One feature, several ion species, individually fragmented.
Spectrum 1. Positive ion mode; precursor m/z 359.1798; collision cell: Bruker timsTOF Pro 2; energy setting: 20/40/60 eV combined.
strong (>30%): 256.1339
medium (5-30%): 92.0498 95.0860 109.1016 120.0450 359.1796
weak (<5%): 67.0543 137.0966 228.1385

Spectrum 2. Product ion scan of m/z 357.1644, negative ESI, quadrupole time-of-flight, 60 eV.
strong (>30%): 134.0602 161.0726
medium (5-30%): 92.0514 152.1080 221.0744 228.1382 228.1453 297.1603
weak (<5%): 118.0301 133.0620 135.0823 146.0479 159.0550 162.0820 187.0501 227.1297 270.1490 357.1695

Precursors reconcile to 358.1725 from 359.1798 as [M+H]+, 358.1717 from 357.1644 as [M-H]-.
FORMULA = C20H26N2O2S
FRAGMENTS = from the [M-H]- precursor, 297.1603 C18H21N2O2-; 161.0726 C9H9N2O-; 152.1080 C9H14NO-; 134.0602 C8H8NO-; 92.0514 C6H6N-
SMILES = O=C(CC1CC2CCC1C2)Nc1cccc(C(=O)N2CCSCC2)c1
